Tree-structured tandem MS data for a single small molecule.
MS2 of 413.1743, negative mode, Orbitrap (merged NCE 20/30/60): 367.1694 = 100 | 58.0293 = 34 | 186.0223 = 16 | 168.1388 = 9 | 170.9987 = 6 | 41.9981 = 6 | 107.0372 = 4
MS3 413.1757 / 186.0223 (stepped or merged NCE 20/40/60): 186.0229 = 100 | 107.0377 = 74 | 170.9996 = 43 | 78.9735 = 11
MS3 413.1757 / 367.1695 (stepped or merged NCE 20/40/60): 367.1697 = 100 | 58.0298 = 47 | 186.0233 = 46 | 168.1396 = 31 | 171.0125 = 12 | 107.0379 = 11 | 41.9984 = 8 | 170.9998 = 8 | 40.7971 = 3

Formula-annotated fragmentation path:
C19H29N2O6S-, minus C12H21NO3 gives C7H8NO3S-
C19H29N2O6S-, minus CH2O2 gives C18H27N2O4S-
ADDUCT	[M+HCOO]-
FORMULA	C18H28N2O4S
SMILES	C(CC(=O)NC1CCCCCCC1)NS(=O)(=O)c1ccc(OC)cc1
